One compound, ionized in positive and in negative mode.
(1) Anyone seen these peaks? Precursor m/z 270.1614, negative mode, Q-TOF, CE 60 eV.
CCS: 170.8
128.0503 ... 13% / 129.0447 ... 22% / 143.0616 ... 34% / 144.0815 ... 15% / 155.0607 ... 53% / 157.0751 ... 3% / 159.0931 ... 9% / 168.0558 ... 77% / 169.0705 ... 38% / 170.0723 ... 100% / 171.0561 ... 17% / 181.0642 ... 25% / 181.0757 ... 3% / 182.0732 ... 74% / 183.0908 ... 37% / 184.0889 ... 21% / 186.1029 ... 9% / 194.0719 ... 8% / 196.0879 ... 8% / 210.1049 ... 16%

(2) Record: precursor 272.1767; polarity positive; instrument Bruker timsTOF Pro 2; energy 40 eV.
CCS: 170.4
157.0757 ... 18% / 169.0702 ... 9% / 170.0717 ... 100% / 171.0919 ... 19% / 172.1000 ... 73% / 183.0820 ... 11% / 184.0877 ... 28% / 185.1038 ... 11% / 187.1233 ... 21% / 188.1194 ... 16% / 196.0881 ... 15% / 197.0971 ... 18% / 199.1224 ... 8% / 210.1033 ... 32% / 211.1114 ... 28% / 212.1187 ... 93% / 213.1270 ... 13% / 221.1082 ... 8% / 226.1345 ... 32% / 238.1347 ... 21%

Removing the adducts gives 271.1687 from 270.1614 as [M-H]-; 271.1694 from 272.1767 as [M+H]+.
formula: C16H21N3O
fragments: from the [M-H]- precursor, 183.0908 C12H11N2-, 182.0732 C11H8N3-, 170.0723 C10H8N3-, 168.0558 C10H6N3-, 155.0607 C10H7N2-
smiles: CC(C)c1ccc2ncnc(NC3(C(C)O)CC3)c2c1
